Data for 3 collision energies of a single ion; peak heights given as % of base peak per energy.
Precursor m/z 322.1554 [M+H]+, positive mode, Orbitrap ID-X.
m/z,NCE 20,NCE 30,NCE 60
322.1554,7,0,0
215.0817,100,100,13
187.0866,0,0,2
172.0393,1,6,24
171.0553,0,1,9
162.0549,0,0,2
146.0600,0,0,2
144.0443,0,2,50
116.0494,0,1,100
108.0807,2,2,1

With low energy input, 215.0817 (C12H11N2O2+) is the prominent product ion; with high energy input, 116.0494 (C8H6N+) is.
Fragments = 215.0817 C12H11N2O2+; 172.0393 C10H6NO2+; 144.0443 C9H6NO+; 116.0494 C8H6N+
Formula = C19H19N3O2
Smiles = c1(C(=O)NCCN(C)c2ccccc2)cc(=O)[nH]c2ccccc12
